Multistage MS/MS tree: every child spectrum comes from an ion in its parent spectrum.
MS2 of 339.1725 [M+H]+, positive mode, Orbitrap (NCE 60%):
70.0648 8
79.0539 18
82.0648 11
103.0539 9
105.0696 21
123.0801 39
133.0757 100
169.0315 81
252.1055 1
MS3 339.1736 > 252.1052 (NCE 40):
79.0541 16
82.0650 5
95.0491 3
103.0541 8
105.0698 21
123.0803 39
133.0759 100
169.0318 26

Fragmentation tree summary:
C17H27N2O3S+ -(C4H9NO)-> C13H18NO2S+
1. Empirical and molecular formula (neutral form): C17H26N2O3S
2. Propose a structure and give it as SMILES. CCc1ccc(S(=O)(=O)N2CCC(N3CCC(O)C3)CC2)cc1
